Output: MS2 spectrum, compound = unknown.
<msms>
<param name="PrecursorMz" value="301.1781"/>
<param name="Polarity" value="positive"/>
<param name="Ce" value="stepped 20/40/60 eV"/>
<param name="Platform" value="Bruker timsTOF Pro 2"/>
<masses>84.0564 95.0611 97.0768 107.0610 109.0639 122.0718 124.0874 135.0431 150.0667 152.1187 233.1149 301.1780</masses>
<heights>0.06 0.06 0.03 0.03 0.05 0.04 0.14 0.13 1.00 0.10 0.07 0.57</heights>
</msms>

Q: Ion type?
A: [M+H]+
Q: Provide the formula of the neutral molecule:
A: C15H20N6O
Q: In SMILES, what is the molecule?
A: CCc1ncc(NC(=O)Nc2cnn(C3CCCC3)c2)cn1
Q: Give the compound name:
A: 3-(1-cyclopentyl-1H-pyrazol-4-yl)-1-(2-ethylpyrimidin-5-yl)urea
